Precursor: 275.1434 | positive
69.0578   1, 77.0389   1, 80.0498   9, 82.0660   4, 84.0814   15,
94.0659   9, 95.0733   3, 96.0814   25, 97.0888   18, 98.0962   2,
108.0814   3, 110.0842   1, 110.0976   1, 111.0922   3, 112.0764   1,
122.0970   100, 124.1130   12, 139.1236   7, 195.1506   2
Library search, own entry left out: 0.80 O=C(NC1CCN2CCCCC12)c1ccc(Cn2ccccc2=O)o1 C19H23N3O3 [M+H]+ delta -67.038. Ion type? [M+H]+. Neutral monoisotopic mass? 274.1351. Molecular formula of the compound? C12H22N2O3S. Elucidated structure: CC(C(=O)NC1CCN2CCCCC12)S(C)(=O)=O. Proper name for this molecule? 2-methanesulfonyl-N-(octahydroindolizin-1-yl)propanamide. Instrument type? Bruker timsTOF Pro 2. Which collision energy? 60 eV.
